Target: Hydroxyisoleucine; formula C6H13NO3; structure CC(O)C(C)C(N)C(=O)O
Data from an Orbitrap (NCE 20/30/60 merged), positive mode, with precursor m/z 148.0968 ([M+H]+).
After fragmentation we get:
148.097 8 C6H14NO3+
130.086 13 C6H12NO2+
113.060 6 C6H9O2+
102.091 16 C5H12NO+
95.049 5 C6H7O+
86.096 3 C5H12N+
84.081 37 C5H10N+
74.023 100 C2H4NO2+
67.054 8 C5H7+
65.038 2 C5H5+
58.065 41 C3H8N+
57.070 9 C4H9+
45.033 3 C2H5O+
43.018 5 C2H3O+
42.034 13 C2H4N+
41.039 6 C3H5+
